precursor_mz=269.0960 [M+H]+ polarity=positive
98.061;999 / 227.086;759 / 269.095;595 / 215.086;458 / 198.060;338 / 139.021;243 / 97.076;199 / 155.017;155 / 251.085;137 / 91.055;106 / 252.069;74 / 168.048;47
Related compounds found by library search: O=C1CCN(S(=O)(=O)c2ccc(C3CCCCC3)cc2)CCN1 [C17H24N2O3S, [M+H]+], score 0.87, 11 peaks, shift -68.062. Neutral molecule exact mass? 268.0882. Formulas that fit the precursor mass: C12H16N2O3S (+2.1 ppm), C9H14F6O2 (-4.0 ppm), C7H17ClN6OS (+5.3 ppm), C9H14F2N2O5 (+6.1 ppm), C8H16N2O8 (-7.2 ppm); 28 CHNOPSFCl formulas within 10 ppm. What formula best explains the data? C12H16N2O3S. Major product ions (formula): 227.086 C10H15N2O2S+, 215.086 C9H15N2O2S+, 98.061 C5H8NO+. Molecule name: 1-(4-methylbenzenesulfonyl)-1,4-diazepan-5-one. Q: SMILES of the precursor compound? Cc1ccc(S(=O)(=O)N2CCNC(=O)CC2)cc1. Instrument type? Bruker timsTOF Pro 2. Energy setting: 20 eV. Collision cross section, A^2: 160.1.
